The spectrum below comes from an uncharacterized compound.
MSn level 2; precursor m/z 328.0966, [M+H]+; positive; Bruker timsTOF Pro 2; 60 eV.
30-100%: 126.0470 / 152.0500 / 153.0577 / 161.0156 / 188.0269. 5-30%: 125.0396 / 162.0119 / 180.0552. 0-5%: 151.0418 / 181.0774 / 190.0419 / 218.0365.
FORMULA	C16H14ClN5O
NAME	5-(4-chlorophenyl)-N-[(4-methyl-4H-1,2,4-triazol-3-yl)methyl]pyridine-3-carboxamide
SMILES	Cn1cnnc1CNC(=O)c1cncc(-c2ccc(Cl)cc2)c1
